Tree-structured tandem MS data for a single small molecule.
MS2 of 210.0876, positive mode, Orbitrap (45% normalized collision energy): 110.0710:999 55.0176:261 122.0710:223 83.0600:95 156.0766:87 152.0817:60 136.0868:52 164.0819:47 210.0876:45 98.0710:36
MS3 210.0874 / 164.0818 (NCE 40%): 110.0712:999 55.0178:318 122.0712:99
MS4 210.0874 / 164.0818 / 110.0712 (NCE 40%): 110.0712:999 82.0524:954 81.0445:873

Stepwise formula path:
C9H12N3O3+, minus CH2O2 gives C8H10N3O+, minus C3H2O gives C5H8N3+
Adduct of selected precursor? [M+H]+. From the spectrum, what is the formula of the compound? C9H11N3O3. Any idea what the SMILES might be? n12nc(C)cc1N(CC(=O)O)C(=O)CC2.
